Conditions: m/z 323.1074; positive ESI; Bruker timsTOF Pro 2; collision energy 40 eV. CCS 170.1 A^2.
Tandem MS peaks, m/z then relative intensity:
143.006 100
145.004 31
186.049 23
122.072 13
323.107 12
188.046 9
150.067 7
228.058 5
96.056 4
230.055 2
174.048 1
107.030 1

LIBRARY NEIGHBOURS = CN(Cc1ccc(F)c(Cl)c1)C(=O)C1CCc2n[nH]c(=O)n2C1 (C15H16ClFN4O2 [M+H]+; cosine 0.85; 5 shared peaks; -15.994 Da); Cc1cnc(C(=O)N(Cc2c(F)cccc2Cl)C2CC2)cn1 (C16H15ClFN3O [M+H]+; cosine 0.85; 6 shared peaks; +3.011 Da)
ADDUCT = [M+H]+
NEUTRAL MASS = 322.0997
CANDIDATE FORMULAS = C15H16ClFN4O (+1.4 ppm), C7H14F4N6O4 (-3.5 ppm), C12H22N2O4S2 (-6.1 ppm), C11H22Cl2F2N2O2 (-7.8 ppm); 69 CHNOPSFCl formulas within 10 ppm
FORMULA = C15H16ClFN4O
PRECURSOR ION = C15H17ClFN4O+
FRAGMENTS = 186.049 C9H10ClFN+; 150.067 C7H8N3O+; 143.006 C7H5ClF+
RDBE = 9
SMILES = n1cn2c(n1)CCC(C(=O)N(C)Cc1cc(Cl)ccc1F)C2
